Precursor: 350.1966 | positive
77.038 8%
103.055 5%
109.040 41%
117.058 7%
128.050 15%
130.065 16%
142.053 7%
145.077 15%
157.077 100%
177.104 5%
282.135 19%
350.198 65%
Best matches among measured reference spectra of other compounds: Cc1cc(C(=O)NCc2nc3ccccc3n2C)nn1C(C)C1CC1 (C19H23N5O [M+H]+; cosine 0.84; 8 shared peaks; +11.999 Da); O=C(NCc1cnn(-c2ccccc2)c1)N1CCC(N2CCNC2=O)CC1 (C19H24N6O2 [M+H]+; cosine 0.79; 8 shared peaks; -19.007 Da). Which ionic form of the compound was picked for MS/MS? [M+H]+. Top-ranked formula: C20H23N5O. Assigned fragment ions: 282.135 C15H16N5O+, 157.077 C10H9N2+, 109.040 C5H5N2O+. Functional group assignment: amide; benzene ring; pyrazole. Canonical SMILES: Cc1c(C(=O)NCc2cnn(-c3ccccc3)c2)cnn1C1CCCC1. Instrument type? Bruker timsTOF Pro 2. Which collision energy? 20/40/60 eV combined. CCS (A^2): 199.1.
